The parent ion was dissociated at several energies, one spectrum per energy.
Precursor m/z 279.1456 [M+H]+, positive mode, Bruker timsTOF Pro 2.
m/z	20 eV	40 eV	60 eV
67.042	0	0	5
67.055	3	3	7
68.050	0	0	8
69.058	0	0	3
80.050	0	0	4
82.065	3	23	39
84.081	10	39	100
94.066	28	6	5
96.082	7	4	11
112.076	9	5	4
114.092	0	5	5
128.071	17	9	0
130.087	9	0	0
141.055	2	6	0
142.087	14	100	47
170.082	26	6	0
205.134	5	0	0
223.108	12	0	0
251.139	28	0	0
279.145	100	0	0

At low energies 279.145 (C13H19N4O3+) dominates the spectrum; 84.081 (C5H10N+) does so at high energies.
Fragments	170.082 C8H12NO3+; 142.087 C7H12NO2+; 128.071 C6H10NO2+; 96.082 C6H10N+; 94.066 C6H8N+; 84.081 C5H10N+; 82.065 C5H8N+
Formula	C13H18N4O3
Smiles	CC1(C(=O)O)CCN(C(=O)Cn2cc(C3CC3)nn2)C1
